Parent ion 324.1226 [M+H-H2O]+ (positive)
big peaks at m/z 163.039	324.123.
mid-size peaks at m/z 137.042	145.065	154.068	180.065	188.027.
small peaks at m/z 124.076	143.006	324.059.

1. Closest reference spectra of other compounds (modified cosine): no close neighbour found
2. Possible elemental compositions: C17H21F2NO2S (-0.6 ppm), C19H19NO5 (-1.3 ppm), C10H21FN5O5P (-1.6 ppm), C14H19F4NO4 (+2.5 ppm), C14H28ClNO2S2 (+2.6 ppm); 29 CHNOPSFCl formulas within 5 ppm
3. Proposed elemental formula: C19H19NO5
4. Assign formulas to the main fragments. 180.065 C9H10NO3+; 163.039 C9H7O3+; 145.065 C10H9O+; 124.076 C7H10NO+
5. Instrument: Orbitrap ID-X
6. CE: 20% (normalized)
